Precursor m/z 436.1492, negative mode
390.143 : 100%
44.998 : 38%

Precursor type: [M+HCOO]-. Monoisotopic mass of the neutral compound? 391.1508. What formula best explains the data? C20H20F3N3O2. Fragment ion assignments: 390.143 C20H19F3N3O2-. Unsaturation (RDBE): 11. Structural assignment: CCC(C(=O)N1CCN(c2ccnc(C(F)(F)F)c2)C(=O)C1)c1ccccc1. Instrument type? Orbitrap ID-X. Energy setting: NCE 15%.
